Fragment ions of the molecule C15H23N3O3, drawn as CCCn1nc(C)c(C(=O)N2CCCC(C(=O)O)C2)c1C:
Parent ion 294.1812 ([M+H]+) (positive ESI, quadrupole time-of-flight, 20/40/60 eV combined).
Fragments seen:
84.081 15 C5H10N+
95.061 3 C5H7N2+
97.076 2 C5H9N2+
123.056 65 C6H7N2O+
128.071 9 C6H10NO2+
139.123 4 C8H15N2+
165.103 43 C9H13N2O+
252.134 2 C12H18N3O3+
294.182 100 C15H24N3O3+
CCS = 168.9
